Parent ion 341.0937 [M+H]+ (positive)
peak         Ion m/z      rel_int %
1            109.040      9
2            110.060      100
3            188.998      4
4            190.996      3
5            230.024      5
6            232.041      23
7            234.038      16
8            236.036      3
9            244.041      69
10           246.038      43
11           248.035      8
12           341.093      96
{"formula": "C15H18Cl2N4O", "smiles": "Cc1nc(CN2CCN(c3ncc(Cl)cc3Cl)CC2)oc1C", "name": "1-(3,5-dichloropyridin-2-yl)-4-[(4,5-dimethyl-1,3-oxazol-2-yl)methyl]piperazine", "instrument": "Bruker timsTOF Pro 2", "collision_energy": "20 eV", "ccs": "181.3"}
